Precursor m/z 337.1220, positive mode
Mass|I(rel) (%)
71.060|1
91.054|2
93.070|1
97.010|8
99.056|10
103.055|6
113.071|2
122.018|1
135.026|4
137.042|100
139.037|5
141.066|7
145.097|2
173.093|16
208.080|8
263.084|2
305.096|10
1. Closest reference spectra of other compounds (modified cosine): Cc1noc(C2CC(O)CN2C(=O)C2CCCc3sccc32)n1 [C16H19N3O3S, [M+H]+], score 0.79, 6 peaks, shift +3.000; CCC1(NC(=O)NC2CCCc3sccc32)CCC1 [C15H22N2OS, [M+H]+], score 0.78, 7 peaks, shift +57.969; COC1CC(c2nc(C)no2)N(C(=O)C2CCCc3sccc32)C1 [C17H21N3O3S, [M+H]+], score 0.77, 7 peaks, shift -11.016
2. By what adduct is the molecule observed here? [M+H]+
3. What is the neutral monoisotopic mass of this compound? 336.1144
4. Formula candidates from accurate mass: C9H20N8O2S2 (-1.0 ppm), C16H20N2O4S (+1.0 ppm), C12H24F3O3PS (+3.4 ppm), C9H17FN8O3S (+5.6 ppm); 75 CHNOPSFCl formulas within 10 ppm
5. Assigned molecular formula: C16H20N2O4S
6. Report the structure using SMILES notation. COC(=O)CC1C(=O)NCCN1C(=O)C1CCCc2sccc21
7. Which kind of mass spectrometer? Bruker timsTOF Pro 2
8. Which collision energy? stepped 20/40/60 eV
9. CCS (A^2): 174.3
